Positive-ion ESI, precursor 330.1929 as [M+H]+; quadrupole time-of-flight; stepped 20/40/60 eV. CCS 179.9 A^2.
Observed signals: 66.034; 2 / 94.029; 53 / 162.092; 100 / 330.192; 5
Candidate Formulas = C17H23N5O2 (+1.4 ppm), C11H29Cl2N7 (-1.6 ppm), C16H28ClN3O2 (-4.2 ppm); 26 CHNOPSFCl formulas within 10 ppm
Formula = C17H23N5O2
Fragments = 162.092 C10H12NO+, 94.029 C5H4NO+
Rdbe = 9
Smiles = O=C(c1cccn1C1CCCC1)N1CCC(O)(Cn2ccnn2)C1
